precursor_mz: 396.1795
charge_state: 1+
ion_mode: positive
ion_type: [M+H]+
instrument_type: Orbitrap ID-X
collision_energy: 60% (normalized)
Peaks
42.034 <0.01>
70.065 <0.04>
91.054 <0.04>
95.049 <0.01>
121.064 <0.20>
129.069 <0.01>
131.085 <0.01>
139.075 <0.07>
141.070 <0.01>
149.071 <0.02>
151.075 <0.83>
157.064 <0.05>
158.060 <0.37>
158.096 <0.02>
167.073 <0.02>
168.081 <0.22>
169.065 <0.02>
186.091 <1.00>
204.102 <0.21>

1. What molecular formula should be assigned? C23H25NO5
2. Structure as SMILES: COc1ccc(CCC(=O)N2CCCC3(C2)OC(=O)c2ccccc23)c(OC)c1
